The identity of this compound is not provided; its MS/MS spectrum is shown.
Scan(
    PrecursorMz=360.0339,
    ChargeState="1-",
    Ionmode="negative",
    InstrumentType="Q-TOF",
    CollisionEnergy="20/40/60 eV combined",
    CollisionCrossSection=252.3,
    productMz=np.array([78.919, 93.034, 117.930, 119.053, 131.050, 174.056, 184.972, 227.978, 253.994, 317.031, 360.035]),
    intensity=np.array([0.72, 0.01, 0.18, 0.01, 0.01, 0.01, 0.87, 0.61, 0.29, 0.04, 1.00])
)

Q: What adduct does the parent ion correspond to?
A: [M-H]-
Q: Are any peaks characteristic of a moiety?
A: 78.919 = bromide
Q: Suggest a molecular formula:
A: C16H16BrN3O2
Q: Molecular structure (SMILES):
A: O=C(NCC1Cc2ccccc2O1)c1[nH]nc(C2CC2)c1Br
